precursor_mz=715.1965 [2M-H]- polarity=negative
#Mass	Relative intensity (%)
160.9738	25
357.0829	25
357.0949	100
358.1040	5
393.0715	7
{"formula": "C15H22N2O4S2", "precursor_ion": "C30H43N4O8S4-", "fragments": "357.0949 C15H21N2O4S2-, 160.9738 C5H5O2S2-", "smiles": "CC(C)(C)C1NC(=O)CCC1NC(=O)c1cc(S(C)(=O)=O)cs1", "instrument": "Bruker timsTOF Pro 2", "collision_energy": "stepped 20/40/60 eV", "ccs": "268.5"}
